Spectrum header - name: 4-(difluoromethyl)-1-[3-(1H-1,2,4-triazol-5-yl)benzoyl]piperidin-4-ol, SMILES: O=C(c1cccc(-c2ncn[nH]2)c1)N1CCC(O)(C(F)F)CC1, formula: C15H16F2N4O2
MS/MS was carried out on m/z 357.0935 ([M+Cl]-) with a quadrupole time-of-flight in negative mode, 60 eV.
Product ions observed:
m/z 142.042  7; 143.049  100; 144.059  18; 171.043  9; 187.063  28; 197.048  24; 199.065  15; 223.076  5; 251.095  6; 253.110  27; 253.117  4.
Ion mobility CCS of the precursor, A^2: 249.8
